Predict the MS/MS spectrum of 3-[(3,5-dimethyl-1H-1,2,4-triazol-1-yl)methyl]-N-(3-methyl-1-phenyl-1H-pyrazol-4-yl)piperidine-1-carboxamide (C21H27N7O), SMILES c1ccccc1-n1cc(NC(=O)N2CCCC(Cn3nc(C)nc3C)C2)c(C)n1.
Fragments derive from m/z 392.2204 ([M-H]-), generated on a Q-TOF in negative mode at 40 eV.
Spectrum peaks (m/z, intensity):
intense (30-100%)	157.040	96.057 [C4H6N3-]
moderate (5-30%)	198.067 [C11H8N3O-]	392.221 [C21H26N7O-]
faint (0-5%)	129.044	295.157 [C17H19N4O-]
Ion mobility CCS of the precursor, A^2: 206.1
